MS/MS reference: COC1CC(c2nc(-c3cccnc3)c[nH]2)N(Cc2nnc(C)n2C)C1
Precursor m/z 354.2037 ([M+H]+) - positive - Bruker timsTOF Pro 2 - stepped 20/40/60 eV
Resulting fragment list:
354.2042 100
177.1143 52
257.1406 48
110.0717 48
196.0877 42
172.0877 24
209.1403 20
225.1143 19
146.0718 18
80.0500 11
184.0876 9
98.0719 8
322.1780 7
119.0608 6
158.0724 5
198.1031 3
112.0772 3
169.0765 3
CCS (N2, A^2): 186.6
